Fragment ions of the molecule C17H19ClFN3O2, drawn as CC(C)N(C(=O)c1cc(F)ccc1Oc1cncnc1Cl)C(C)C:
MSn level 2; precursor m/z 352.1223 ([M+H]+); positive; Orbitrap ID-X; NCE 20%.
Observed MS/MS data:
S over 30% | 232.0517 [C11H7FN3O2+], 352.1216 [C17H20ClFN3O2+]
M 5 to 30% | 250.0176 [C11H6ClFN3O+], 251.0018 [C11H5ClFN2O2+], 274.0985 [C14H13FN3O2+], 310.0752 [C14H14ClFN3O2+], 316.1453 [C17H19FN3O2+]
W up to 5% | 189.0458 [C10H6FN2O+], 205.0408
